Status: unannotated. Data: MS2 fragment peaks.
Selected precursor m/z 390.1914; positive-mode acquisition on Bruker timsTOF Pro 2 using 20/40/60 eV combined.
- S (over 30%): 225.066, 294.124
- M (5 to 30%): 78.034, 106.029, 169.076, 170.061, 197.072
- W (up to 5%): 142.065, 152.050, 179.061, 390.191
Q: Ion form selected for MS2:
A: [M+H]+
Q: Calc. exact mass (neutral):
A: 389.1852
Q: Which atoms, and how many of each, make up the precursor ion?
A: C22H24N5O2+
Q: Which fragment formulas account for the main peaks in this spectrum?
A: 294.124 C17H16N3O2+; 225.066 C13H9N2O2+; 197.072 C12H9N2O+; 170.061 C11H8NO+; 169.076 C11H9N2+; 106.029 C6H4NO+; 78.034 C5H4N+
Q: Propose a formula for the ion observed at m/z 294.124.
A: C17H16N3O2+
Q: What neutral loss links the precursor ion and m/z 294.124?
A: C5H8N2
Q: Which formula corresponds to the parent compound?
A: C22H23N5O2
Q: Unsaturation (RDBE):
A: 14
Q: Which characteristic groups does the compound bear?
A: amide, benzene ring, pyridine, pyrrolidine, pyrazole
Q: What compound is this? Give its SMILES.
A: Cc1n[nH]c(C)c1C1CCCN1C(=O)c1cccc(NC(=O)c2cccnc2)c1
Q: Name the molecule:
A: N-{3-[2-(3,5-dimethyl-1H-pyrazol-4-yl)pyrrolidine-1-carbonyl]phenyl}pyridine-3-carboxamide
